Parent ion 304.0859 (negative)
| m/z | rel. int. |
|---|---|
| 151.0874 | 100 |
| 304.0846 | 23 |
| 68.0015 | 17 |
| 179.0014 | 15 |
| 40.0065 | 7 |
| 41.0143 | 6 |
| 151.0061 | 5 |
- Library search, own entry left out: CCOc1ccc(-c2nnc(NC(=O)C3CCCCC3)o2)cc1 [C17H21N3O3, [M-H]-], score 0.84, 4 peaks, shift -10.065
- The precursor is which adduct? [M-H]-
- MolecularFormula: C15H16ClN3O2
- Peak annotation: 179.0014 C8H4ClN2O-, 68.0015 C2N2O-, 41.0143 CHN2-, 40.0065 CN2-
- Structural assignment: O=C(Nc1nnc(-c2ccccc2Cl)o1)C1CCCCC1
- What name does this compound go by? N-[5-(2-chlorophenyl)-1,3,4-oxadiazol-2-yl]cyclohexanecarboxamide
- Instrument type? Orbitrap ID-X, MSn scans merged into one pseudo-MS2
- Energy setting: NCE 20/30/40/60 merged
